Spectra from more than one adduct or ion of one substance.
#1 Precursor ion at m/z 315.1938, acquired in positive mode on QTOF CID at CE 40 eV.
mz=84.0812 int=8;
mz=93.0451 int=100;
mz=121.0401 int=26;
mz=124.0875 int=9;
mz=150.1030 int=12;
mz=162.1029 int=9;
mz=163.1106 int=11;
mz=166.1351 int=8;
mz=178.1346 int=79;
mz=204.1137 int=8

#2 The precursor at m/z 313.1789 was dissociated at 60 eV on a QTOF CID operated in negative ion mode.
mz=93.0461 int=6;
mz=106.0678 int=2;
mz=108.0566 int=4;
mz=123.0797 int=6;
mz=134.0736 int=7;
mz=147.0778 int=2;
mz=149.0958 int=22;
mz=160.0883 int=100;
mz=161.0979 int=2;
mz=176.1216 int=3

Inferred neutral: 314.1865 from 315.1938 as [M+H]+, 314.1862 from 313.1789 as [M-H]-
{"formula": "C16H22N6O", "fragments": "from the [M-H]- precursor, 160.0883 C9H10N3-; 134.0736 C7H8N3-; 108.0566 C5H6N3-; 93.0461 C5H5N2-", "name": "2-methyl-3-{2-[5-(propan-2-yl)-1H-1,2,4-triazol-3-yl]piperidine-1-carbonyl}pyrazine", "smiles": "CC(C)c1nc(C2CCCCN2C(=O)c2nccnc2C)n[nH]1"}
